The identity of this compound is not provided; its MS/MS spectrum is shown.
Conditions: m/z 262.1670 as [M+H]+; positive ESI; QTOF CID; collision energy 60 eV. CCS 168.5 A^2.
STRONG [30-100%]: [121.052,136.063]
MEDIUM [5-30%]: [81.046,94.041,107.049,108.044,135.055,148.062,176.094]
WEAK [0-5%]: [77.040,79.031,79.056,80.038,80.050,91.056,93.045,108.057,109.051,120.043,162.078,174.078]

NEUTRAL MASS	261.1590
PRECURSOR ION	C13H20N5O+
FORMULA	C13H19N5O
GROUPS	aniline nitrogen
SMILES	CC1(C)CC(CNc2ccc3nncn3n2)CCO1
